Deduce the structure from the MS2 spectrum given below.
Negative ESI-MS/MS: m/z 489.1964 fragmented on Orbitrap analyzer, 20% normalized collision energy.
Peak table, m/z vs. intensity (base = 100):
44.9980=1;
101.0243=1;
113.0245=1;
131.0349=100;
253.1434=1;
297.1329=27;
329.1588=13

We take [M+HCOO]-, so the intact neutral weighs 489.1964 - 44.9982 = 444.1982 Da.
My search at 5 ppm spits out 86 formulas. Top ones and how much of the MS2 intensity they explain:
C18H24N10O4 0.0 ppm, 100%
C22H33FO6S 0.0 ppm, 100%
C20H35F3O3S2 +0.5 ppm, 100%
C21H32O10 -3.0 ppm, 100%
Rather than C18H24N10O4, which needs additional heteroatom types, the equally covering C21H32O10 is selected (-3.0 ppm, RDBE 6).
Product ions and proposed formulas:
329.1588 C16H25O7-, loss of C6H8O5
297.1329 C15H21O6-, loss of C7H12O6
131.0349 C5H7O4-, loss of C17H26O8
Here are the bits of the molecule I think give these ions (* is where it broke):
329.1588 *OC1CC2(C)C(O)CCC(O)(CO)C2C(O)C1C(=C)C(=O)OC
131.0349 *OC(=O)C(=C)C(O)CO
Our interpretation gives challenge-189 (C21H32O10): C=C(C(=O)OC1CC2(C)C(O)CCC(O)(CO)C2C(O)C1C(=C)C(=O)OC)C(O)CO
